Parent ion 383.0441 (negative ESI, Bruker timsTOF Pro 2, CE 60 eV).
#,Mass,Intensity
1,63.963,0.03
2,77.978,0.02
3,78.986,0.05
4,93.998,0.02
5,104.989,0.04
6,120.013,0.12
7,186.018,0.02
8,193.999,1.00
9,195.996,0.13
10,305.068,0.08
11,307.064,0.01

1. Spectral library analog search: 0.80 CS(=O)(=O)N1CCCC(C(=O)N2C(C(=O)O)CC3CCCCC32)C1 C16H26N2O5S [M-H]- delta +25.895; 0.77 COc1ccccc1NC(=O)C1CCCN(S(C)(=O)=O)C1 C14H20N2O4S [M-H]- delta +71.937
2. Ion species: [M-H]-
3. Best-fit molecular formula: C14H16ClF3N2O3S
4. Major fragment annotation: 305.068 C13H13ClF3N2O-, 193.999 C7H4ClF3N-, 120.013 C3H6NO2S-
5. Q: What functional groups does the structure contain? amide, sulfonamide, benzene ring, piperidine, trifluoromethyl, aryl chloride
6. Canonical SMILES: CS(=O)(=O)N1CCCC(C(=O)Nc2ccc(Cl)c(C(F)(F)F)c2)C1
